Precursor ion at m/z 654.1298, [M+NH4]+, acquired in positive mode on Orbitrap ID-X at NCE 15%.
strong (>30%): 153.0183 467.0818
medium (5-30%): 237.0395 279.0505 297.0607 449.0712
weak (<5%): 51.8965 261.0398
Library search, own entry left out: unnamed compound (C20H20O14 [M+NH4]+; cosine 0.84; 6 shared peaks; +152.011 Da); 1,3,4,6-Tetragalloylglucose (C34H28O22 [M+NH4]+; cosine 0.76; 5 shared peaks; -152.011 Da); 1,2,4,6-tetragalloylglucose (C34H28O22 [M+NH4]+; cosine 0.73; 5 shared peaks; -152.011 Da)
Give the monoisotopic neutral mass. 636.0963
Neutral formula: C27H24O18
Annotate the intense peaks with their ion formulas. 467.0818 C20H19O13+; 449.0712 C20H17O12+; 153.0183 C7H5O4+
NP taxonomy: Shikimates and Phenylpropanoids / Phenolic acids (C6-C1) / Gallotannins
Structure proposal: C(=O)(OCC1OC(OC(=O)c2cc(O)c(O)c(O)c2)C(OC(=O)c2cc(O)c(O)c(O)c2)C(O)C1O)c1cc(O)c(O)c(O)c1
Common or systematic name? 1,2,6-Trigalloylglucose
Anyone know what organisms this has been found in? Punica granatum, Juglans mandshurica, Oenothera laciniata and 15 more
